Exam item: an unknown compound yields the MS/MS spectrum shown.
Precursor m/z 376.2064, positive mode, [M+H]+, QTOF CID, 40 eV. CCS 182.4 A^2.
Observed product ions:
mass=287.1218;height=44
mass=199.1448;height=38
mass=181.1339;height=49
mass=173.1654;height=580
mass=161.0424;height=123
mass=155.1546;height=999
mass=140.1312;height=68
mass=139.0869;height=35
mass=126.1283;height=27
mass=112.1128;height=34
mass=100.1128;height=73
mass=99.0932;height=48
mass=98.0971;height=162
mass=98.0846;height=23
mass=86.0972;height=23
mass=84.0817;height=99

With [M+H]+ as the ion type, we get M = 376.2064 - 1.0073 = 375.1991.
The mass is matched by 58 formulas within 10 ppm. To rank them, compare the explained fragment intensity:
C20H29N3O2S +2.9 ppm, 94%
C12H25N9O5 +3.4 ppm, 94%
C14H28F3N3O5 +2.7 ppm, 89%
Tie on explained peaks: C20H29N3O2S vs C12H25N9O5. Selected C20H29N3O2S at +2.9 ppm, RDBE 8.
Breaking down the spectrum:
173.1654 C9H21N2O+, loss of C11H9NOS
161.0424 C10H9S+, loss of C10H21N3O2
155.1546 C9H19N2+, loss of C11H11NO2S
98.0971 C6H12N+, loss of C14H18N2O2S
84.0817 C5H10N+, loss of C15H20N2O2S
Give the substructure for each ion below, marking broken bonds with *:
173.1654 *N1CCN(CC(C)(C)O)C(C)C1
161.0424 *CCc1csc2ccccc12
155.1546 *N1CCN(CC(*)(C)C)C(C)C1
Structure: CC1CN(C(=O)NCCc2csc3ccccc23)CCN1CC(C)(C)O (C20H29N3O2S).
